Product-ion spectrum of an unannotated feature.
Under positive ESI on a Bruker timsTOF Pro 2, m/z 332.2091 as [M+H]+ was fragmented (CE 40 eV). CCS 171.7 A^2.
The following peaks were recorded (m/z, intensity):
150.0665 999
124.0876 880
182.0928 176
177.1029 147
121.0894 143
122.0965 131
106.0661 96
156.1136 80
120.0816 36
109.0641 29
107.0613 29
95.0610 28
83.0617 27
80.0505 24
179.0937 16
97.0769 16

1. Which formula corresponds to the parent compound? C17H25N5O2
2. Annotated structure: COCCc1cc(NC(=O)NCC(C)(C)c2ccncc2)n(C)n1
